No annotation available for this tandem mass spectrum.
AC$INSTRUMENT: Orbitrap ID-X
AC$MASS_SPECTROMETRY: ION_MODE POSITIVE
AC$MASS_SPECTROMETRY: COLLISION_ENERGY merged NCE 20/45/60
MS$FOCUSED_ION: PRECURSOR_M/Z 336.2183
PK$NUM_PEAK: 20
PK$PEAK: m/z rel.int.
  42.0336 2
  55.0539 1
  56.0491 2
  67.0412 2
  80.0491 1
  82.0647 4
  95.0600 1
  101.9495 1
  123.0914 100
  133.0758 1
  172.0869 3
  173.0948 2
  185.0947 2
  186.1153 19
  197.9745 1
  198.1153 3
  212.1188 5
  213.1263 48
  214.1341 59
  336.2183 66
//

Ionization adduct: [M+H]+. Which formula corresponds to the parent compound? C20H25N5. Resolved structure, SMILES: Cc1cc(C(C)Nc2ccc(-c3cn4c(n3)CCCC4)cc2)nn1C.
